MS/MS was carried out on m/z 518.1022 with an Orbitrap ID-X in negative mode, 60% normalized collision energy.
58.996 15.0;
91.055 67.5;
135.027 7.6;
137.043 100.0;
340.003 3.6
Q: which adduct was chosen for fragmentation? [M-H]-. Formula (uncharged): C29H26ClNO2S2. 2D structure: O=C(O)CCSC(SCCc1ccccc1)c1ccc(C=Cc2ccnc3cc(Cl)ccc23)cc1.
